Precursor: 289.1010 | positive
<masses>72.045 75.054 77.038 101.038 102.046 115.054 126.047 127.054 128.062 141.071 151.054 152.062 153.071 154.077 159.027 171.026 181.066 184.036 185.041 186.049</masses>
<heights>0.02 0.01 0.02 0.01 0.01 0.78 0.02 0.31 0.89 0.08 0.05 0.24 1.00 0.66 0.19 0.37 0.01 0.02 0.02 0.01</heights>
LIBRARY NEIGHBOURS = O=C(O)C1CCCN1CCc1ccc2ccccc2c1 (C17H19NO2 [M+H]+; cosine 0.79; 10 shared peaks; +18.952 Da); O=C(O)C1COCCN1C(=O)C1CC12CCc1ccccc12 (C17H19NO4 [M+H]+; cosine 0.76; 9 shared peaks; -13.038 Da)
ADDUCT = [M+H]+
FORMULA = C15H16N2O2S
DIAGNOSTIC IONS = 77.038 = phenyl
RDBE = 9
SMILES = C(C)(Sc1ccc2ccccc2c1)C(=O)NC(=O)NC
INSTRUMENT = Bruker timsTOF Pro 2
COLLISION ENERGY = 60 eV
CCS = 159.1
